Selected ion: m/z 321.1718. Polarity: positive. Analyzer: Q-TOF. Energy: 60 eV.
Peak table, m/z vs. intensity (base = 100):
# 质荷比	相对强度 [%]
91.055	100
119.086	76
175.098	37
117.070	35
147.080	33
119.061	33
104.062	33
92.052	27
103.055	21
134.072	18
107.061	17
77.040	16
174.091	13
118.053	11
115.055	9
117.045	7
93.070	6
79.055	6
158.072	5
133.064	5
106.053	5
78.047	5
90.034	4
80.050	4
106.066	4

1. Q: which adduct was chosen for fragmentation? [M+H]+
2. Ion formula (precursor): C19H21N4O+
3. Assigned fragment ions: 175.098 C9H11N4+; 147.080 C10H11O+; 119.086 C9H11+; 117.070 C9H9+; 91.055 C7H7+
4. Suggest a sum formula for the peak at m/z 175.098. C9H11N4+
5. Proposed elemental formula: C19H20N4O
6. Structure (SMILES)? c1(-c2n[nH]c(C)n2)cccc(NC(=O)Cc2ccc(CC)cc2)c1
